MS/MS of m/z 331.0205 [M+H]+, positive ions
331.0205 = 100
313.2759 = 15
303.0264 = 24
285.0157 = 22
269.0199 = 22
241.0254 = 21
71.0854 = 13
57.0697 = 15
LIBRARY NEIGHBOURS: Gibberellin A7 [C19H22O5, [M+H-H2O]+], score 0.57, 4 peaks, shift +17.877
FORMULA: C14H6N2O8
FRAGMENTS: 303.0264 C13H7N2O7+, 285.0157 C13H5N2O6+, 269.0199 C13H5N2O5+, 241.0254 C12H5N2O4+
CLASS: Organoheterocyclic compounds > Quinolines and derivatives > Pyrroloquinolines
SMILES: C(=O)(O)c1cc2c([nH]1)-c1c(C(=O)O)cc(C(=O)O)nc1C(=O)C2=O
NAME: pyrroloquinoline quinone
MAIN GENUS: Theonella
INSTRUMENT: Orbitrap ID-X
COLLISION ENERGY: NCE 20%
